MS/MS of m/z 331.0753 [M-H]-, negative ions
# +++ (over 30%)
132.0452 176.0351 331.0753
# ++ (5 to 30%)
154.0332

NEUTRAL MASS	332.0831
FORMULA	C16H16N2O4S
FRAGMENTS	176.0351 C9H6NO3-; 154.0332 C7H8NOS-; 132.0452 C8H6NO-
GROUPS	carboxylic acid, amide, benzene ring, thiazole
SMILES	Cc1cc(NC(=O)c2cnc(C3CCCO3)s2)ccc1C(=O)O
INSTRUMENT	Bruker timsTOF Pro 2
COLLISION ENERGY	stepped 20/40/60 eV
CCS	194.5
